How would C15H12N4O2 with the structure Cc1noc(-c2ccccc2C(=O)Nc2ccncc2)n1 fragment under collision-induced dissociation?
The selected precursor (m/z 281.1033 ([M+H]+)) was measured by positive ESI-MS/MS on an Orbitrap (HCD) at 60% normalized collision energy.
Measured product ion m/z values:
    130.0287 (100%)
    130.0395 (33%)
    120.0442 (22%)
    90.0336 (15%)
    131.0602 (10%)
    187.0504 (9%)
    96.0441 (7%)
    81.0332 (5%)
    92.0492 (5%)
    102.0337 (3%)
    104.0492 (2%)
